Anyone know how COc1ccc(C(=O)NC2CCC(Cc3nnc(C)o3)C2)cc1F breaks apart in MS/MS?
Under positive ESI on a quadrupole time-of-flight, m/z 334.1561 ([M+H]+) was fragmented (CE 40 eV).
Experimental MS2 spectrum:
95.030 : 3
125.040 : 9
153.035 : 100
